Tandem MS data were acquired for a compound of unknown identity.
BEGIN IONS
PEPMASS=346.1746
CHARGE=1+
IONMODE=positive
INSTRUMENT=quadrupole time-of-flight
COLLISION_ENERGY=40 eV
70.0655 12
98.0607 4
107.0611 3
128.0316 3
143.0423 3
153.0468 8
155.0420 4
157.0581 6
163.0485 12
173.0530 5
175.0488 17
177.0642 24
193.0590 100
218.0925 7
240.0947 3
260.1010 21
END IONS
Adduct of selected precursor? [M+H]+
Theoretical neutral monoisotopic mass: 345.1664
What's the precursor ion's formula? C16H23F3N3O2+
What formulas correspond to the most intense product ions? 260.1010 C11H13F3N3O+, 218.0925 C11H12N3O2+, 193.0590 C7H8F3N2O+, 177.0642 C7H8F3N2+, 175.0488 C7H6F3N2+, 163.0485 C6H6F3N2+, 155.0420 C7H5F2N2+, 70.0655 C4H8N+
Give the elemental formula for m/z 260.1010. C11H13F3N3O+
Which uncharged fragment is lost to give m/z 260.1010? C5H10O
Which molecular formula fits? C16H22F3N3O2
Determine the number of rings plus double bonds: 6
Predicted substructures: amide, alcohol, pyrazole, trifluoromethyl
Resolved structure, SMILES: O=C(Cn1cc(CCO)c(C(F)(F)F)n1)N(C1CCCC1)C1CC1
